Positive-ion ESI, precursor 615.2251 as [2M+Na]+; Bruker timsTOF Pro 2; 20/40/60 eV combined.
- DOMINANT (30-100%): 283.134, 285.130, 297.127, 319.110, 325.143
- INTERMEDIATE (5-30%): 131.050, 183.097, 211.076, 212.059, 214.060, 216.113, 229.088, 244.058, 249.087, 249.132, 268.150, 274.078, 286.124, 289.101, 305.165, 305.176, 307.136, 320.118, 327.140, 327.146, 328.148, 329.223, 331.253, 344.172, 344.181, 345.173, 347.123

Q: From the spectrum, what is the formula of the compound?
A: C14H20N2O3S
Q: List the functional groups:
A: amide, sulfonamide, benzene ring
Q: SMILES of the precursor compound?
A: Cc1cc(C)c(S(N)(=O)=O)cc1C(=O)NCC1CCC1
